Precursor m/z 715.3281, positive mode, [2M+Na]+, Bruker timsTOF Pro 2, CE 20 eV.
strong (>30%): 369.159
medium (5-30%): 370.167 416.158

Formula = C19H23FN2O3
Smiles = Cc1[nH]c(C(=O)N(C)Cc2ccccc2F)c(C)c1C(=O)OC(C)C
